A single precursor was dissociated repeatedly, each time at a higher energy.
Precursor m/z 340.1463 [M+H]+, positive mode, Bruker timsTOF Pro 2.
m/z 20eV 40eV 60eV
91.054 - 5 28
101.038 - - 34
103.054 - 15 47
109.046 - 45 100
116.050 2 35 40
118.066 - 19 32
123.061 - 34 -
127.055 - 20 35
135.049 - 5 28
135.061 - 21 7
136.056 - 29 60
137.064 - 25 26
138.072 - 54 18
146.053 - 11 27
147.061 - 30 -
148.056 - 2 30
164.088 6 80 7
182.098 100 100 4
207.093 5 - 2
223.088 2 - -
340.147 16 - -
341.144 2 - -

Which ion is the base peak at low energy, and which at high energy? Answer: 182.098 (C10H13FNO+) and 109.046 (C7H6F+), respectively.
{"fragments": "182.098 C10H13FNO+; 164.088 C10H11FN+; 148.056 C9H7FN+; 147.061 C10H8F+; 146.053 C10H7F+; 138.072 C8H9FN+; 137.064 C8H8FN+; 136.056 C8H7FN+", "formula": "C19H18FN3O2", "smiles": "N#Cc1cccc(CNC(=O)N2CCOC(c3cccc(F)c3)C2)c1"}
